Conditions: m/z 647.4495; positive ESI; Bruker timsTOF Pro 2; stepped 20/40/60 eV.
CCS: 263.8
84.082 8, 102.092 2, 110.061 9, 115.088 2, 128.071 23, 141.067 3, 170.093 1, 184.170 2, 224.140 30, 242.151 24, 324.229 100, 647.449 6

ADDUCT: [2M+H]+
FORMULA: C17H29N3O3
PRECURSOR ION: C34H59N6O6+
SMILES: O=C1CC(CNC(=O)N2CCC(OC3CCCCC3)CC2)CN1
